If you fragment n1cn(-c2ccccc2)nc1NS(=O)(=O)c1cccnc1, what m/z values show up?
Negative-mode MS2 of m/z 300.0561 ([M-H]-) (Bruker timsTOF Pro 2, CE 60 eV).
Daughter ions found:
(78.0350,999); (94.0285,43); (117.0450,38); (118.0411,54); (141.9968,123)
Collision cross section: 168.1
